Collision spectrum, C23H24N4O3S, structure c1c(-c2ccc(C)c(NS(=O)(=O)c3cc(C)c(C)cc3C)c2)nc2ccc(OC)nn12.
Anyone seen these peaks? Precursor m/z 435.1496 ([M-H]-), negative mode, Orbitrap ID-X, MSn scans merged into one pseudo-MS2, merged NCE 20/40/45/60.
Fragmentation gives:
mz,intensity,formula
63.962,85,O2S-
84.009,2,
119.087,42,C9H11-
135.081,2,
183.048,100,C9H11O2S-
190.087,3,
191.090,3,
237.078,29,C13H9N4O-
435.150,35,C23H23N4O3S-
